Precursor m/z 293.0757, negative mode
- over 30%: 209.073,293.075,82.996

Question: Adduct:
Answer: [M-H]-
Question: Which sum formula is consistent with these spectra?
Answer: C17H14N2OS
Question: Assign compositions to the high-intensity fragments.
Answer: 209.073 C13H9N2O-; 82.996 C4H3S-
Question: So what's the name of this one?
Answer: N-{4-[(pyridin-4-yl)methyl]phenyl}thiophene-2-carboxamide
Question: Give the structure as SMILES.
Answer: O=C(Nc1ccc(Cc2ccncc2)cc1)c1cccs1
Question: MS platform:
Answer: Bruker timsTOF Pro 2
Question: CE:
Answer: 20/40/60 eV combined
Question: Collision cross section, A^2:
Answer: 190.1
